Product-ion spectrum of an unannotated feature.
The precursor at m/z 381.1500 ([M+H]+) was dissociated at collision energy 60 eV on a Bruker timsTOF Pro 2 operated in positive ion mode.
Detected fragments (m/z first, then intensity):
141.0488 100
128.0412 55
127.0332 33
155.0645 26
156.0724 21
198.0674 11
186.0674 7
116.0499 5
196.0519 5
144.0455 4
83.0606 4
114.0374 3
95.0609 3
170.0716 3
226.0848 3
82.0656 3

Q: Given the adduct [M+H]+, what is the neutral mass? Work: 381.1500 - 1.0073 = 380.1427 Da.
Accurate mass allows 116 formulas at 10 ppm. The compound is C19H20N6OS (+2.1 ppm, 13 rings plus double bonds).
Top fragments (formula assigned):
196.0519 C11H6N3O+, loss of C8H15N3S
156.0724 C7H12N2S+, loss of C12H9N4O
155.0645 C7H11N2S+, loss of C12H10N4O
141.0488 C6H9N2S+, loss of C13H12N4O
128.0412 C5H8N2S+, loss of C14H13N4O
127.0332 C5H7N2S+, loss of C14H14N4O
83.0606 C4H7N2+, loss of C15H14N4OS
Substructures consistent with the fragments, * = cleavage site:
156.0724 *Sc1ncc(C(C)C)n1C
155.0645 *Sc1ncc(C(C)C)n1C
128.0412 *CSc1ncc(*)n1C
127.0332 *CSc1ncc(*)n1C
Candidate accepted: CC(C)c1cnc(SCc2nc3c(cnn3-c3ccccc3)c(=O)[nH]2)n1C, C19H20N6OS.
